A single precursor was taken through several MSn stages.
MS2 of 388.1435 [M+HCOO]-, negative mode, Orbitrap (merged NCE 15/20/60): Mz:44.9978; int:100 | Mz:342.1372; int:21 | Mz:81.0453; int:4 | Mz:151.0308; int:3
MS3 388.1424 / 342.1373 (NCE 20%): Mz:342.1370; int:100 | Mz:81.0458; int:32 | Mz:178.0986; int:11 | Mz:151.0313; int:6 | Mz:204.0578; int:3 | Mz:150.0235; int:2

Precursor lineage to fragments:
C18H19FN5O4-, minus CH2O2 gives C17H17FN5O2-
MolecularFormula: C17H18FN5O2
Enter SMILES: Cn1cc(C(=O)NC2CCN(c3nc4c(F)cccc4o3)CC2)cn1
